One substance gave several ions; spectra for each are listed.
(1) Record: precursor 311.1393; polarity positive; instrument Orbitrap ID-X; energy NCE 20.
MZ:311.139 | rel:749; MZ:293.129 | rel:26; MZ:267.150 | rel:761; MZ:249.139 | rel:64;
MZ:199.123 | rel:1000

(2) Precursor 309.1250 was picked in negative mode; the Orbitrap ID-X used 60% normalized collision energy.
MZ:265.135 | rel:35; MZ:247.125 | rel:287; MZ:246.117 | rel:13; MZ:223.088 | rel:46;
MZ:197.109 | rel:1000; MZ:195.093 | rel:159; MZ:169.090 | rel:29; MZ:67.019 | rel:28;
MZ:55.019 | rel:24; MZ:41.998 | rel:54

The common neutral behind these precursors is 310.1320 from 311.1393 as [M+H]+, 310.1323 from 309.1250 as [M-H]-.
Elemental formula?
C18H18N2O3
Interpreted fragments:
from the [M-H]- precursor, 247.125 C17H15N2-, 223.088 C14H11N2O-, 197.109 C13H13N2-, 195.093 C13H11N2-, 41.998 CNO-
Give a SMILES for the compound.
Cc1ccc(Cc2ccccn2)cc1NC(=O)C1(C(=O)O)CC1
